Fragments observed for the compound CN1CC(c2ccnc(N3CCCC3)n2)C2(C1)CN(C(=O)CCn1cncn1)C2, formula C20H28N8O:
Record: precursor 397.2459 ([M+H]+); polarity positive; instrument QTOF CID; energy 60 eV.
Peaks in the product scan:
  {131.0609, 29%} <C8H7N2+>
  {145.0769, 10%} <C9H9N2+>
  {172.0876, 24%} <C10H10N3+>
  {184.0875, 10%} <C11H10N3+>
  {185.0955, 15%}
  {187.1248, 7%} <C12H15N2+>
  {200.1187, 100%} <C12H14N3+>
  {214.1346, 25%} <C13H16N3+>
Ion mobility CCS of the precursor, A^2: 194.5
